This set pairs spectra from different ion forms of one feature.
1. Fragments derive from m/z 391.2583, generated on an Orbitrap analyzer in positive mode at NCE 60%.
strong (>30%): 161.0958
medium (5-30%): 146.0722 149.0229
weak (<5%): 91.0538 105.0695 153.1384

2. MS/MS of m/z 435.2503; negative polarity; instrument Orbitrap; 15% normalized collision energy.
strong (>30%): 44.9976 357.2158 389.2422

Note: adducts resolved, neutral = 390.2510 from 391.2583 as [M+H]+, 390.2521 from 435.2503 as [M+HCOO]-.
Which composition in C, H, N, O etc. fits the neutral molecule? C22H34N2O4. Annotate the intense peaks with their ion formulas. from the [M+HCOO]- precursor, 44.9976 CHO2-. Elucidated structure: C(CC(C)C)(NC(=O)CCCNC(=O)c1ccc(C(C)(C)C)cc1)C(=O)OC.
